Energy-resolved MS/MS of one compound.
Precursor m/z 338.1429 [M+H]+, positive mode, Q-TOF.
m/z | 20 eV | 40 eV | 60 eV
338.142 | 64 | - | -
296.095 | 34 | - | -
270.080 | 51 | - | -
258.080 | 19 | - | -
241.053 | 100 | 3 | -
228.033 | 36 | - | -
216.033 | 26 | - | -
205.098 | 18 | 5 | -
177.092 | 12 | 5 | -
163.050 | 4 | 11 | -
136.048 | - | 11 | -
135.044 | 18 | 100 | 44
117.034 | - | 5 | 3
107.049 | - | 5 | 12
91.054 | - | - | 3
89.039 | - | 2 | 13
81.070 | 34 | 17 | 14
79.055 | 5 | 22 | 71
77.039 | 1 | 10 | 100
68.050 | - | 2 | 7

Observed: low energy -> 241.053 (C11H13O4S+) base peak; high energy -> 77.039 (C6H5+) base peak.
{"fragments": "296.095 C14H18NO4S+, 270.080 C12H16NO4S+, 258.080 C11H16NO4S+, 241.053 C11H13O4S+, 228.033 C9H10NO4S+, 216.033 C8H10NO4S+, 177.092 C11H13O2+, 135.044 C8H7O2+", "formula": "C17H23NO4S", "smiles": "O=S(=O)(NCC1CC=CC1)c1ccc(C)c(C(=O)OC(C)C)c1"}
